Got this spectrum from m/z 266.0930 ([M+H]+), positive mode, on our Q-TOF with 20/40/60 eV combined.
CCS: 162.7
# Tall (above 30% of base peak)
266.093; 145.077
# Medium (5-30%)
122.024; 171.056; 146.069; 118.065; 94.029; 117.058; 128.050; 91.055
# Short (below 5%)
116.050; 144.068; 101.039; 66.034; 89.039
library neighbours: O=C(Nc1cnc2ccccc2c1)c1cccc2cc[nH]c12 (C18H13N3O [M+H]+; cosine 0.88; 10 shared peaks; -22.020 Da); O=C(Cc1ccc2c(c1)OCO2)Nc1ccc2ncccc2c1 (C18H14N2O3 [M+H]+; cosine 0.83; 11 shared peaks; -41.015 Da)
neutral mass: 265.0851
candidate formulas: C8H11N9S (-0.3 ppm), C10H14F3N3S (-1.2 ppm), C15H11N3O2 (+2.3 ppm), C10H11F4N3O (+7.2 ppm), C7H16ClN7S (-7.2 ppm); 22 CHNOPSFCl formulas within 10 ppm
formula: C15H11N3O2
fragments: 171.056 C10H7N2O+; 145.077 C9H9N2+; 128.050 C9H6N+; 122.024 C6H4NO2+; 94.029 C5H4NO+
smiles: O=C(Nc1cnc2ccccc2c1)c1ccc(O)nc1
